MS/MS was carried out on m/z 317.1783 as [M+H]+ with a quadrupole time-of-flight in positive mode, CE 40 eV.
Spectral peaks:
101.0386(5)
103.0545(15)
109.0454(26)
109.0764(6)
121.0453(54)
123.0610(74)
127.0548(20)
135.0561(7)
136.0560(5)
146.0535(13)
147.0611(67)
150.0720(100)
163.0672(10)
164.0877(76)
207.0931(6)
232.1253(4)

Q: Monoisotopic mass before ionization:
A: 316.1699
Q: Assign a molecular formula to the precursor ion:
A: C17H22FN4O+
Q: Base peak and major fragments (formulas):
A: 164.0877 C10H11FN+; 150.0720 C9H9FN+; 123.0610 C8H8F+
Q: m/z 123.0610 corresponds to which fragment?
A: C8H8F+
Q: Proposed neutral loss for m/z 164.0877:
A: C7H11N3O
Q: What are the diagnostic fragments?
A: 109.0454 = fluorobenzyl
Q: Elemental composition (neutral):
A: C17H21FN4O
Q: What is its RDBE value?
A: 9
Q: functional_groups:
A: amide; secondary amine; benzene ring; pyrazole; aryl fluoride
Q: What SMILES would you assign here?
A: Cc1cnn(CCNC(C(=O)NC2CC2)c2ccc(F)cc2)c1
